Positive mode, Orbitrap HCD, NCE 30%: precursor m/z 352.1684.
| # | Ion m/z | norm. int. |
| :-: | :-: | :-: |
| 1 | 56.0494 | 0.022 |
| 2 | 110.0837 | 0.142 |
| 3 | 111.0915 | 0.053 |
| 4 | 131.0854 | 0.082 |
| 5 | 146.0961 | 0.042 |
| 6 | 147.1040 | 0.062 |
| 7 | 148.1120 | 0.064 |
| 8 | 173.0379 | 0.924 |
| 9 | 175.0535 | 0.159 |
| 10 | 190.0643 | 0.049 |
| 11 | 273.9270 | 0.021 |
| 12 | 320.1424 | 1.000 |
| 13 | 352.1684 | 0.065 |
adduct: [M+H]+
neutral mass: 351.1617
precursor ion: C17H26N3O3S+
formula: C17H25N3O3S
groups: methoxy; sulfonamide; benzene ring; pyrazole
smiles: CCC(CNS(=O)(=O)c1c(C)nn(C)c1C)(OC)c1ccccc1
